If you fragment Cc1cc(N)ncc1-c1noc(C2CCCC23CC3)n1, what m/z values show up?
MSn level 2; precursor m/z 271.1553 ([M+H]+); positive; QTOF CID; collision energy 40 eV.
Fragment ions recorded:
major [30-100%]: m/z 95.086 132.056 134.072 148.075 149.083 150.068 175.062 271.156
moderate [5-30%]: m/z 67.055 93.071 94.053 95.061 105.045 117.045 120.056 122.072 147.067 148.051 158.036 176.061
Collision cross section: 173.1
